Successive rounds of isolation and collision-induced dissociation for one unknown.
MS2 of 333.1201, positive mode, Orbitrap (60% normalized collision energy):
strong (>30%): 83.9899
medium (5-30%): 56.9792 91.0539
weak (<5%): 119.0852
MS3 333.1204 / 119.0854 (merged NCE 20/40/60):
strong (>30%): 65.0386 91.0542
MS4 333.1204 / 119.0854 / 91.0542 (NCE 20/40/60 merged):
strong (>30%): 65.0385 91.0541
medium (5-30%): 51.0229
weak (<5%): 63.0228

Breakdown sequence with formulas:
C16H21N4S2+, minus C7H10N4S2 gives C9H11+, minus C2H4 gives C7H7+
So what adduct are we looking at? [M+H]+
What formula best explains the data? C16H20N4S2
Please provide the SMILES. CCCSCc1nnc2sc(C(CC)c3ccccc3)nn12
